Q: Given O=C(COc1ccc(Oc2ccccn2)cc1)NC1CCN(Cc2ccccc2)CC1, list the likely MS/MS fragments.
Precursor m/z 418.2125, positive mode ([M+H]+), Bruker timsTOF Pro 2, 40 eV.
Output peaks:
- +++ (above 30% of base peak): 91.0546 174.1281
- ++ (5-30%): 82.0655 335.1391 418.2130
- + (below 5%): 84.0810 200.0709 290.1176
Collision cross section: 195.0
